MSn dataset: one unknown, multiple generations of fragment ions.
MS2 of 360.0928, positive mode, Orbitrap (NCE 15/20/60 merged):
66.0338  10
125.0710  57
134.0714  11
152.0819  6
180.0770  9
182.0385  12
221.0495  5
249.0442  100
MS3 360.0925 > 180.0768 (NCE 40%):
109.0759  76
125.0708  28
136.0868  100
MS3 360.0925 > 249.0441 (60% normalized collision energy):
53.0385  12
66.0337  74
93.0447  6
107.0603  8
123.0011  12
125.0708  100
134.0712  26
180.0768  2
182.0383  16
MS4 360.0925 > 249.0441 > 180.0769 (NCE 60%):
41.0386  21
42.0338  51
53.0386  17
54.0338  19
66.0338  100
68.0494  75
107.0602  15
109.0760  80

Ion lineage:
C16H15FN5O2S+ -(C6H6FN)-> C10H9N4O2S+
Precursor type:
[M+H]+
What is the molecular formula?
C16H14FN5O2S
What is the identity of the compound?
2-[(6,7-dimethyl-4-oxo-3,4-dihydropteridin-2-yl)sulfanyl]-N-(4-fluorophenyl)acetamide
Translate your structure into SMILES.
Cc1nc2nc(SCC(=O)Nc3ccc(F)cc3)[nH]c(=O)c2nc1C
